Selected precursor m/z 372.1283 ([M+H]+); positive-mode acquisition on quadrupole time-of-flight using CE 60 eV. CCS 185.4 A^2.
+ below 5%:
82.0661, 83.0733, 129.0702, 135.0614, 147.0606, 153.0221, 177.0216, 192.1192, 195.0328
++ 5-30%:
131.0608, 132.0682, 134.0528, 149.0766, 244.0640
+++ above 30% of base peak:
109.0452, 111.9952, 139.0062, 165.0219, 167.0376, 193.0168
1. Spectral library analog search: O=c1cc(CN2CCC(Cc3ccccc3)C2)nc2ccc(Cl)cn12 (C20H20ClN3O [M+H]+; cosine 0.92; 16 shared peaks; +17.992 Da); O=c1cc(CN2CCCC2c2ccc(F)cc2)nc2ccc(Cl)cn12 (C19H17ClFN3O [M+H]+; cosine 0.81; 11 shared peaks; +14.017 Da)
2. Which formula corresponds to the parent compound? C20H19ClFN3O
3. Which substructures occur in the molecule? tertiary amine; benzene ring; pyridine; pyrrolidine; pyrimidine; aryl fluoride; aryl chloride
4. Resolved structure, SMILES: c1cc(CC2CCN(Cc3cc(=O)n4cc(Cl)ccc4n3)C2)ccc1F
